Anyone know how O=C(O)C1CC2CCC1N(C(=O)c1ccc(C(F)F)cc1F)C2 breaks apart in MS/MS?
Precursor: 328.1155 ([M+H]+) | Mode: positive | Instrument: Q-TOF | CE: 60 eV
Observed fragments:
pk 77.0387 9
pk 91.0545 7
pk 93.0702 5
pk 95.0297 4
pk 123.0246 9
pk 125.0198 6
pk 145.0266 70
pk 173.0216 100
